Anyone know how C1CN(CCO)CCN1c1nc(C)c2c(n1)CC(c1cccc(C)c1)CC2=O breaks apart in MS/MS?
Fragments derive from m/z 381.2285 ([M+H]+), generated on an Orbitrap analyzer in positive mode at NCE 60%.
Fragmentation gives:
**abundant (30-100%)** 176.0819 [C9H10N3O+]; 294.1601 [C18H20N3O+]
**less abundant (5-30%)** 88.0756 [C4H10NO+]; 148.0869 [C8H10N3+]; 174.1027 [C10H12N3+]; 202.0975 [C11H12N3O+]
**low abundance (0-5%)** 70.0650 [C4H8N+]; 79.0415 [C5H5N+]; 162.0662 [C8H8N3O+]; 186.0787 [C11H10N2O+]; 252.1493 [C16H18N3+]; 276.1496 [C18H18N3+]; 320.1758 [C20H22N3O+]
